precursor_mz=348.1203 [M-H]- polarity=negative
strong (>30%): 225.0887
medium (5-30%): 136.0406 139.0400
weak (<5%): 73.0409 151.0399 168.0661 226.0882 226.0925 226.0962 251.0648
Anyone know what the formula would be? C16H19N3O6
Elucidated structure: COC(=O)c1cc(CNC(=O)CNC(=O)NCc2ccco2)oc1C
Compound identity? methyl 5-{[2-({[(furan-2-yl)methyl]carbamoyl}amino)acetamido]methyl}-2-methylfuran-3-carboxylate
MS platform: Bruker timsTOF Pro 2
Collision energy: 20 eV
Collision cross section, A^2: 187.6
